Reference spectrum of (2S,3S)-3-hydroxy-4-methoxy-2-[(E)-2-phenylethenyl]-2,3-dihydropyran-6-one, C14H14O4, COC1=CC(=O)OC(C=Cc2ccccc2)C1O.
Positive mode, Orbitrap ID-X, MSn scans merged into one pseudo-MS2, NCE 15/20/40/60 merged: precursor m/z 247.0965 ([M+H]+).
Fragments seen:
229.0862; 100 "C14H13O3+" | 211.0756; 93 "C14H11O2+" | 197.0599; 86 "C13H9O2+" | 141.0699; 31 "C11H9+" | 68.9970; 26 "C3HO2+" | 115.0542; 23 "C9H7+" | 169.0650; 21 "C12H9O+" | 155.0491; 18 "C11H7O+".
